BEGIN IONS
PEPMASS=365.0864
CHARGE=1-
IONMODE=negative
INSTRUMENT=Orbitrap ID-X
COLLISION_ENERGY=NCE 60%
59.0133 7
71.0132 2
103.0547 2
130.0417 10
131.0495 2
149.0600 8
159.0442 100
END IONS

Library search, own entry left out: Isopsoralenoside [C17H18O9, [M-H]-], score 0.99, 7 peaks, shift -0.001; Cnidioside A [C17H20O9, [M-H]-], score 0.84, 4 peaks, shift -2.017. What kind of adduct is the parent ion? [M-H]-. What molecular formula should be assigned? C17H18O9. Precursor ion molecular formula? C17H17O9-. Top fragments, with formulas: 159.0442 C10H7O2-, 149.0600 C9H9O2-, 130.0417 C9H6O-, 59.0133 C2H3O2-. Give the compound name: Psoralenoside. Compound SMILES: O=C(O)C=Cc1cc2ccoc2cc1OC1OC(CO)C(O)C(O)C1O. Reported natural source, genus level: Cullen.
